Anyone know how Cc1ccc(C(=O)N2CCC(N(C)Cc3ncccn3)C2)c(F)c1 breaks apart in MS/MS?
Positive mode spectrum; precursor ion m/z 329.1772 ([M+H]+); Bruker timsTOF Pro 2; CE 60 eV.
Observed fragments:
Large, above 30% of base peak: 137.0403 [C8H6FO+], 109.0452 [C7H6F+]
Medium, 5-30%: 83.0292, 81.0448 [C4H5N2+]
Small, below 5%: 123.0607, 89.0387 [C7H5+]
